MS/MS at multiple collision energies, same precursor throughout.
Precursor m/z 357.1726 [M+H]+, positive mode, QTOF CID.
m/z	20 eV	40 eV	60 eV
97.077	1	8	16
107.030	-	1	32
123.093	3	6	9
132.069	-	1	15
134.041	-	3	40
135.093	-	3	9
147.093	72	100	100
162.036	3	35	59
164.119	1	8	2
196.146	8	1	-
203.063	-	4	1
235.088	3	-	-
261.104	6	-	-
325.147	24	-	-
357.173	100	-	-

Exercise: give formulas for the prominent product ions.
325.147 C18H18FN4O+; 162.036 C9H5FNO+; 134.041 C8H5FN+; 97.077 C5H9N2+
State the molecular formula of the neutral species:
C19H21FN4O2
Give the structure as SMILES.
COC1CC(c2nc(C)c(C)[nH]2)N(C(=O)c2cc3c(F)cccc3[nH]2)C1
Which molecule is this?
2-[(2S,4R)-2-(4,5-dimethyl-1H-imidazol-2-yl)-4-methoxypyrrolidine-1-carbonyl]-4-fluoro-1H-indole
